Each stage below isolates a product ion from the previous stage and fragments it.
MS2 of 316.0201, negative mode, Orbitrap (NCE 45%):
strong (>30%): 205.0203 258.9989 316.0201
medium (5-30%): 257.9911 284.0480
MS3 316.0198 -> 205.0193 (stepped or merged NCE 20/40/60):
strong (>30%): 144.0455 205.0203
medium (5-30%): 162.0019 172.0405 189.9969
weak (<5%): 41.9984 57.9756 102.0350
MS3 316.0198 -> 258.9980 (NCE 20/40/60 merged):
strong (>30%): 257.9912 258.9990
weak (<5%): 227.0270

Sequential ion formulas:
C16H11ClNO2S- -(C6H4Cl)-> C10H7NO2S-
C16H11ClNO2S- -(C2H3NO)-> C14H8ClOS-
ADDUCT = [M-H]-
FORMULA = C16H12ClNO2S
SMILES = n1(C)c(=O)c(Sc2ccc(Cl)cc2)c(O)c2ccccc21
